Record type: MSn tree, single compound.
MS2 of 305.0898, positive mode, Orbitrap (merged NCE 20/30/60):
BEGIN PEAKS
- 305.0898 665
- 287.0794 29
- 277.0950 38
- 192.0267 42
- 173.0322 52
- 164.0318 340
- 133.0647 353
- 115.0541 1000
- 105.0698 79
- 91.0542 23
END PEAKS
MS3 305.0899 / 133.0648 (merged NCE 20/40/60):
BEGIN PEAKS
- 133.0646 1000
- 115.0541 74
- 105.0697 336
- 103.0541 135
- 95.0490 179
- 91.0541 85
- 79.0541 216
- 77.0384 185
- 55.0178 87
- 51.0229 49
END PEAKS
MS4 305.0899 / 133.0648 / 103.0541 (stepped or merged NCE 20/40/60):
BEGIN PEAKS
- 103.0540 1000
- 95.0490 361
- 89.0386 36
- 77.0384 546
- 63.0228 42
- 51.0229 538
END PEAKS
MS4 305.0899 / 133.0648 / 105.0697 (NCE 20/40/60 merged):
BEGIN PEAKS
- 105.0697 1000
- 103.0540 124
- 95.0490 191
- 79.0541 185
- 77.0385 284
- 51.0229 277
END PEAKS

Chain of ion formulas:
C16H12F3N2O+, minus C7H3F3N2 gives C9H9O+, minus CH2O gives C8H7+
C16H12F3N2O+, minus C7H3F3N2 gives C9H9O+, minus CO gives C8H9+
Precursor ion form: [M+H]+
Best-fit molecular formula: C16H11F3N2O
Molecular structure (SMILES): FC(F)(F)c1ccc(C2=NC3c4ccccc4CC3O2)nc1
